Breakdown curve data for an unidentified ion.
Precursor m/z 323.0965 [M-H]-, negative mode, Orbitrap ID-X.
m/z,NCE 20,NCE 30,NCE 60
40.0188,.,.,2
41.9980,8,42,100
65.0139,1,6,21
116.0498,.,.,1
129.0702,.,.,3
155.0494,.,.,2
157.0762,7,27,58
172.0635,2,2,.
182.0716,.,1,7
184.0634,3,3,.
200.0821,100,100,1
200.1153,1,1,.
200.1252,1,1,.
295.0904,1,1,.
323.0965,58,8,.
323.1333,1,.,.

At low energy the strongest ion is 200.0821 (C11H10N3O-), but at high energy 41.9980 (CNO-) outgrows it.
FRAGMENTS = 200.0821 C11H10N3O-, 157.0762 C10H9N2-, 65.0139 C3HN2-, 41.9980 CNO-
FORMULA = C17H16N4OS
SMILES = Cc1ccc(-c2cc(C(=O)NN=Cc3sccc3C)[nH]n2)cc1
